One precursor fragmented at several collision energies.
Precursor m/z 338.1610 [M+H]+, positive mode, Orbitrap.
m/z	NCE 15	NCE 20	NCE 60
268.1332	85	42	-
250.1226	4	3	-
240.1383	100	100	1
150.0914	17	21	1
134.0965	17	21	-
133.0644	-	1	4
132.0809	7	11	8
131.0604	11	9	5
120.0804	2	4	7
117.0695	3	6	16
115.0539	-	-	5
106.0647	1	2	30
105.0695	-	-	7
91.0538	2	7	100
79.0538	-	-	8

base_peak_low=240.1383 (C16H18NO+); base_peak_high=91.0538 (C7H7+)
Determine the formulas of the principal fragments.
268.1332 C17H18NO2+; 240.1383 C16H18NO+; 150.0914 C9H12NO+; 134.0965 C9H12N+; 132.0809 C9H10N+; 117.0695 C9H9+; 106.0647 C7H8N+; 91.0538 C7H7+
What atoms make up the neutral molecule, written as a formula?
C18H19N5O2
Elucidated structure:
O=C(NC(CO)Cc1ccccc1)C(c1ccccc1)n1cnnn1
